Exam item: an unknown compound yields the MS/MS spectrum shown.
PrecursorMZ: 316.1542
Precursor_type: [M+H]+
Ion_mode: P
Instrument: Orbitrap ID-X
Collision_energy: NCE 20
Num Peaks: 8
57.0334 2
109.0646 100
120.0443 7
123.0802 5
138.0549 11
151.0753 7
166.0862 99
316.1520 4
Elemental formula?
C18H21NO4
Structure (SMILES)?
c1(C(=O)OCC)ccc(NC(=O)CCc2ccc(CC)o2)cc1
